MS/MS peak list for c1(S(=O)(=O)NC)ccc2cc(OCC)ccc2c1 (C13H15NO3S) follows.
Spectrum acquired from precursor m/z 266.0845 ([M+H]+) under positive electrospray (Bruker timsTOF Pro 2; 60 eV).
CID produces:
115.055, 100; 114.047, 17; 131.050, 16; 143.049, 16; 89.040, 15; 103.054, 9; 142.043, 3; 159.043, 3; 77.039, 3
